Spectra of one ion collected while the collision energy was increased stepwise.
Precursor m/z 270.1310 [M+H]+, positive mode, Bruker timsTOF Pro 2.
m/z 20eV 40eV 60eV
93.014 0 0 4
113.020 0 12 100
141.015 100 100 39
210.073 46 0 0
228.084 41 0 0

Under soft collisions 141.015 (C7H3F2O+) leads; under hard collisions 113.020 (C6H3F2+) leads.
fragments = 228.084 C11H12F2NO2+, 210.073 C11H10F2NO+, 141.015 C7H3F2O+, 113.020 C6H3F2+
formula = C14H17F2NO2
smiles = CC(C)OC1CC(NC(=O)c2cccc(F)c2F)C1
